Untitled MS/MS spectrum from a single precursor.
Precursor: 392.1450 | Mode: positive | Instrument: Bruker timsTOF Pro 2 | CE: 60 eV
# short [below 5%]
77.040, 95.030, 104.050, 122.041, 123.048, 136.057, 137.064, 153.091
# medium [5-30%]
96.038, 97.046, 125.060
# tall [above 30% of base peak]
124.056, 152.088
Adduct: [M+H]+
Neutral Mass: 391.1366
Precursor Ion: C19H23FN3O3S+
Fragments: 152.088 C9H11FN+, 124.056 C7H7FN+, 97.046 C6H6F+
Formula: C19H22FN3O3S
Rdbe: 10
Groups: amide, aniline nitrogen, sulfonamide, benzene ring, aryl fluoride
Smiles: CCN(CC(=O)N1c2ccc(S(N)(=O)=O)cc2CC1C)c1ccc(F)cc1
